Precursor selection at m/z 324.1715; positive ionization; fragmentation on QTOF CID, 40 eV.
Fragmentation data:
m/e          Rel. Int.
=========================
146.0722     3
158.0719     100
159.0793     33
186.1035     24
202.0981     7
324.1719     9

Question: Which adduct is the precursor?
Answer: [M+H]+
Question: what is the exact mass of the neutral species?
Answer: 323.1634
Question: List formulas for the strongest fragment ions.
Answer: 202.0981 C11H12N3O+, 186.1035 C11H12N3+, 159.0793 C11H11O+, 158.0719 C9H8N3+, 146.0722 C8H8N3+
Question: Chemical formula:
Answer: C19H21N3O2
Question: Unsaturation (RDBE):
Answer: 11
Question: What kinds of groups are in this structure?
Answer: alcohol, benzene ring, pyridine, pyrazole
Question: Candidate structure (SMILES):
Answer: Cc1cc(C)cc(OCC(O)Cn2nccc2-c2ccncc2)c1
